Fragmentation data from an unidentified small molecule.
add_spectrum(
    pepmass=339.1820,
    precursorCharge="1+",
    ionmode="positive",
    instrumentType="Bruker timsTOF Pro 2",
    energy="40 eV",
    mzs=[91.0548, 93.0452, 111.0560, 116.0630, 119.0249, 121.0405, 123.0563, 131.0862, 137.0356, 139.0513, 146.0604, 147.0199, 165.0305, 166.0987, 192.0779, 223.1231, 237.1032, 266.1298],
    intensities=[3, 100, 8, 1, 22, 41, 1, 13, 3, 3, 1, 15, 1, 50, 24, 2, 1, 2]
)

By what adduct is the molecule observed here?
[M+H]+
Q: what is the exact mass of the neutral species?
338.1743
Composition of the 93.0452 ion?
C5H5N2+
The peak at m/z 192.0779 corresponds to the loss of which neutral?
C10H13N
Determine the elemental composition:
C19H22N4O2
Functional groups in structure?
amide, urea, benzene ring, pyridine
Translate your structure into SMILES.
C1CC1c1ccc(CNC(=O)Nc2ccnc(C(=O)N(C)C)c2)cc1
